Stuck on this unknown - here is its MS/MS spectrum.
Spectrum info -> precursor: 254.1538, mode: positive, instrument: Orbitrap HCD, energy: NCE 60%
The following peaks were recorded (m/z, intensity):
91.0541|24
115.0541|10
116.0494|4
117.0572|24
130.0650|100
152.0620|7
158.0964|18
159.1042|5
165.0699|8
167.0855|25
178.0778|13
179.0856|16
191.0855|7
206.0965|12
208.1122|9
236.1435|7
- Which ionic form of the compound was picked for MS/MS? [M+H]+
- What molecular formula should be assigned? C17H19NO
- Resolved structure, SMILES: c1ccccc1C(O)(c1ccccc1)C1CCCN1
